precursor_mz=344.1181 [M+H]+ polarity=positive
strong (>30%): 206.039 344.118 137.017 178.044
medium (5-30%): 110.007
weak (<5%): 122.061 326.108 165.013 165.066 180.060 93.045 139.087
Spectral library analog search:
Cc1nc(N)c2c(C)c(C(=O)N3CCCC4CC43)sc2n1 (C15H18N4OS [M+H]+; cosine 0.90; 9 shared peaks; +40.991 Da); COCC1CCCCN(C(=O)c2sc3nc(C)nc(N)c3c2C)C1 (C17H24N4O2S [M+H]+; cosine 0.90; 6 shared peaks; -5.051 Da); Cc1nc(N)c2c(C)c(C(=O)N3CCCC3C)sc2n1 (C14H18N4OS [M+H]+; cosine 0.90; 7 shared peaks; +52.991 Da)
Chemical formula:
C16H17N5O2S
What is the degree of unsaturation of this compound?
11
Structure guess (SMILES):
COc1ccnc(CNC(=O)c2sc3nc(C)nc(N)c3c2C)c1
MS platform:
Bruker timsTOF Pro 2
Collision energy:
20/40/60 eV combined
CCS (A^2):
185.1
